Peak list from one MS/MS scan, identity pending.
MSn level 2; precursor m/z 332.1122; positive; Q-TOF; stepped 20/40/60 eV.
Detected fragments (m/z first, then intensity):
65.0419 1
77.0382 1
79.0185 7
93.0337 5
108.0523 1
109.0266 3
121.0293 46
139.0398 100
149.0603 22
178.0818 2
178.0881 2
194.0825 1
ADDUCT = [M+H]+
NEUTRAL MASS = 331.1056
PRECURSOR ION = C17H18NO6+
FRAGMENTS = 149.0603 C9H9O2+; 139.0398 C7H7O3+; 121.0293 C7H5O2+; 93.0337 C6H5O+; 79.0185 C5H3O+
FORMULA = C17H17NO6
RDBE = 10
GROUPS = carboxylic acid; amide; benzene ring; furan
SMILES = Cc1oc(CNC(=O)C2Oc3ccccc3OC2C)cc1C(=O)O
